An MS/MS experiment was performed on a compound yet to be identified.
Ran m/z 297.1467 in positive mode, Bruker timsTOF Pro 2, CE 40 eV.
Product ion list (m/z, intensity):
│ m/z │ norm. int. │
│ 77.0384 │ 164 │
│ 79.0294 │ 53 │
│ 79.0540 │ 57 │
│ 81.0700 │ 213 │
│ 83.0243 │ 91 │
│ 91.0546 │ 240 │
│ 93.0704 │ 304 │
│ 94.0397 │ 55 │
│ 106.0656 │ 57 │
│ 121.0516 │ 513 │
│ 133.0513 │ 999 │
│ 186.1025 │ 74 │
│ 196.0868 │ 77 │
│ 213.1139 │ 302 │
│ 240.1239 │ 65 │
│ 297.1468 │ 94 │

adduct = [M+H]+
fragments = 213.1139 C12H13N4+; 133.0513 C6H5N4+; 121.0516 C5H5N4+; 93.0704 C7H9+; 91.0546 C7H7+
formula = C15H16N6O
groups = aniline nitrogen; nitrile; pyrrolidine; pyrimidine
smiles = C1N(c2ncncc2C#N)CC2CCCC12c1nc(C)no1
